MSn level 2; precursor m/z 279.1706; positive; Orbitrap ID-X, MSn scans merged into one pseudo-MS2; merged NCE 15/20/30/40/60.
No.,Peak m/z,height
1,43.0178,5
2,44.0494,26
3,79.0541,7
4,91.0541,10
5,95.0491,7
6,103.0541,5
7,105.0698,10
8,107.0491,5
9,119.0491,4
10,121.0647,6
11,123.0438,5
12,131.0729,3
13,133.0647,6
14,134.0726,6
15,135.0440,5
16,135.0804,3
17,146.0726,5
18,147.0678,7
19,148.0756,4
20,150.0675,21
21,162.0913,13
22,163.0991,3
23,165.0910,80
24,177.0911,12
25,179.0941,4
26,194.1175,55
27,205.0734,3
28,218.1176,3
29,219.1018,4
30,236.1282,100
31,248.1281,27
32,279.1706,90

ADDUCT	[M+H]+
NEUTRAL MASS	278.1630
FORMULA	C15H22N2O3
GROUPS	amide, methoxy, secondary amine, benzene ring
SMILES	CNCCC(=O)N1CCc2cc(OC)c(OC)cc2C1
